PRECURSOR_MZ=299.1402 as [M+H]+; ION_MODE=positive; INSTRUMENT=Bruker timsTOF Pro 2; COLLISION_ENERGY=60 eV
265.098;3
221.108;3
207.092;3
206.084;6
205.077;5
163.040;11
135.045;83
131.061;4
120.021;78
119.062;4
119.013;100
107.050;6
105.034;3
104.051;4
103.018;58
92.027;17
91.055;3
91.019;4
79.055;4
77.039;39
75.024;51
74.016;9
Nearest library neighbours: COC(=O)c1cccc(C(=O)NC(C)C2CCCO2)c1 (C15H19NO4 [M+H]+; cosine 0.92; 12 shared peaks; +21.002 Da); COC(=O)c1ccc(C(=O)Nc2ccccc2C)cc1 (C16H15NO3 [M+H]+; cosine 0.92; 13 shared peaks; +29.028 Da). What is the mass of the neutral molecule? 298.1317. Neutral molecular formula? C17H18N2O3. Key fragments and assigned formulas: 163.040 C9H7O3+, 135.045 C8H7O2+, 120.021 C7H4O2+, 119.013 C7H3O2+, 103.018 C7H3O+, 92.027 C6H4O+, 77.039 C6H5+, 75.024 C6H3+. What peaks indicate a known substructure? 77.039 = phenyl. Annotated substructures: ester; amide; methoxy; aniline nitrogen; benzene ring. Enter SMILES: COC(=O)c1cccc(C(=O)Nc2ccccc2N(C)C)c1.
